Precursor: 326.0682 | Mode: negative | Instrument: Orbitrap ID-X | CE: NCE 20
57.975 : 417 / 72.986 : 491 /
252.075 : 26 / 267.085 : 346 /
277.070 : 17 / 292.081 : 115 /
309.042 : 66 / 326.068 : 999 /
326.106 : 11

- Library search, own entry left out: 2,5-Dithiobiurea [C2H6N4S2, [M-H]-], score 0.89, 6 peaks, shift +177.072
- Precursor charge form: [M-H]-
- From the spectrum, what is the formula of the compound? C13H12F3N5S
- DBE: 9
- Tentative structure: Cc1cccc(-c2cc(C(F)(F)F)nc(NNC(N)=S)n2)c1
